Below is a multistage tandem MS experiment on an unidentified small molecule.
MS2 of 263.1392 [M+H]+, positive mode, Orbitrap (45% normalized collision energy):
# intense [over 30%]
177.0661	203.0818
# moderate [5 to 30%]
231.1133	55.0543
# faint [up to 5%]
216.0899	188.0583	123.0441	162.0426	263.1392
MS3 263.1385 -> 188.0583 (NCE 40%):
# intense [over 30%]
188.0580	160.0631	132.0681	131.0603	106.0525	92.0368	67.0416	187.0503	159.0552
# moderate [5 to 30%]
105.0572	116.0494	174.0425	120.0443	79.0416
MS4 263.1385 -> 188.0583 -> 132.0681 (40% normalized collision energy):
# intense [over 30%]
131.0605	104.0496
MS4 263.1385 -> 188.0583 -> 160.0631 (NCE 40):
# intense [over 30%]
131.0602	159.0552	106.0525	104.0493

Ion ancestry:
C14H19N2O3+ -(C4H11O)-> C10H8N2O2+ -(C2O2)-> C8H8N2+
C14H19N2O3+ -(C4H11O)-> C10H8N2O2+ -(CO)-> C9H8N2O+
FORMULA: C14H18N2O3
SMILES: COc1ccc2oc(N3CCC(OC)CC3)nc2c1
